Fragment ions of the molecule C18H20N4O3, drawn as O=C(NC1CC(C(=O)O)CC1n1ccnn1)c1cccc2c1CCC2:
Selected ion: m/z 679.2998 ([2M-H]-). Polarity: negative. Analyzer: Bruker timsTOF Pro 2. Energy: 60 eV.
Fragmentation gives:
**+++ [above 30% of base peak]** 160.0768 [C10H10NO-], 339.1457 [C18H19N4O3-]
**++ [5-30%]** 201.1024, 239.1557, 270.1127 [C16H16NO3-]
**+ [below 5%]** 123.0936, 142.0667 [C10H8N-], 249.1388, 267.1501
Ion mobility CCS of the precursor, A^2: 250.3
